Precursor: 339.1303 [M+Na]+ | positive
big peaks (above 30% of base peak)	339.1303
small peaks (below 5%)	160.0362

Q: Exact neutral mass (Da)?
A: 316.1423
Q: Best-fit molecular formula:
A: C17H20N2O4
Q: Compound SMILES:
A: Cc1ccccc1OCC(=O)NCCCNC(=O)c1ccco1
Q: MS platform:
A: Orbitrap ID-X
Q: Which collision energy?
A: 20% (normalized)
